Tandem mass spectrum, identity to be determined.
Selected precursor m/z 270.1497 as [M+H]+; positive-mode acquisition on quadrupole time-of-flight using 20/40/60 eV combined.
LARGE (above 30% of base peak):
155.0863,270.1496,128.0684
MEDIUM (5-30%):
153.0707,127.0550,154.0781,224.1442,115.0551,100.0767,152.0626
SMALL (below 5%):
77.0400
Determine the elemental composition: C17H19NO2. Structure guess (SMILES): O=C(O)C1CCCN1CCc1ccc2ccccc2c1.
